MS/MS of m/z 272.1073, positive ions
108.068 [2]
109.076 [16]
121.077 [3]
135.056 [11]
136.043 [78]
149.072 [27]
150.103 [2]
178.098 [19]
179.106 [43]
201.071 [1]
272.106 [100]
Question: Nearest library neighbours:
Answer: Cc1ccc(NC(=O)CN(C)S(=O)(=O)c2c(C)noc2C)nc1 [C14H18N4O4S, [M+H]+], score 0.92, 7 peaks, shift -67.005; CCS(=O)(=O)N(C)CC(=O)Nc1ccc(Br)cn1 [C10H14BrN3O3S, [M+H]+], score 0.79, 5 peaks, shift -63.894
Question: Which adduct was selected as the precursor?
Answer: [M+H]+
Question: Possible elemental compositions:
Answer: C11H14F5NO (+1.7 ppm), C11H17N3O3S (+3.5 ppm), C13H15F2NO3 (-7.3 ppm); 27 CHNOPSFCl formulas within 10 ppm
Question: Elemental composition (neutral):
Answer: C11H17N3O3S
Question: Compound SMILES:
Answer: CCS(=O)(=O)N(C)CC(=O)Nc1ccc(C)cn1
Question: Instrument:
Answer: Bruker timsTOF Pro 2
Question: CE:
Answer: 20 eV
